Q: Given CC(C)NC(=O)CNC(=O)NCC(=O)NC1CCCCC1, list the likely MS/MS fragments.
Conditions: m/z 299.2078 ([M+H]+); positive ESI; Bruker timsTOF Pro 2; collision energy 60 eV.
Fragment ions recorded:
73.0404; 8.3% C2H5N2O+ / 74.0244; 19.4% / 83.0864; 60.6% C6H11+ / 85.0408; 5.1% C3H5N2O+ /
101.0353; 100.0% C3H5N2O2+ / 117.1035; 4.1% C5H13N2O+ / 143.0825; 8.8% C6H11N2O2+
